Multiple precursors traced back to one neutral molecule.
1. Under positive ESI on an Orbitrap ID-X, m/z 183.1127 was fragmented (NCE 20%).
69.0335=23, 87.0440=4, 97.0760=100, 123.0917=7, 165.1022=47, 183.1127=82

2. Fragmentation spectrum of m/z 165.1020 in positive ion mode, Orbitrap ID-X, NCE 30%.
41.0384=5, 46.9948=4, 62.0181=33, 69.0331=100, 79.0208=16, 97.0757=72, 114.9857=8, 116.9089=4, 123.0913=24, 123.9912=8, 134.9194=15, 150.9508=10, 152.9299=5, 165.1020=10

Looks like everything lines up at 182.1054 from 183.1127 as [M+H]+, 182.1053 from 165.1020 as [M+H-H2O]+ neutral.
- Best-fit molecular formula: C9H14N2O2
- Major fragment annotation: from the [M+H-H2O]+ precursor, 123.0913 C7H11N2+; 97.0757 C5H9N2+; 69.0331 C4H5O+; 41.0384 C3H5+
- Deduced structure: Cc1cc(C)n(C(C)CC(=O)O)n1
